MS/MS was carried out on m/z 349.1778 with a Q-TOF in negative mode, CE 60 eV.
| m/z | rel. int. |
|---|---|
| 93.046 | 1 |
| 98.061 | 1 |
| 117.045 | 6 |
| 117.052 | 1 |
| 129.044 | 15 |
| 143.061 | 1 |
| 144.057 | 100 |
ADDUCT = [M-H]-
NEUTRAL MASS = 350.1855
FORMULA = C19H22N6O
PRECURSOR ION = C19H21N6O-
FRAGMENTS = 144.057 C8H6N3-; 129.044 C8H5N2-; 117.045 C7H5N2-
RDBE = 12
SMILES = CN1C(=O)CCC(CNc2ccnc3ccncc23)C1c1cnn(C)c1
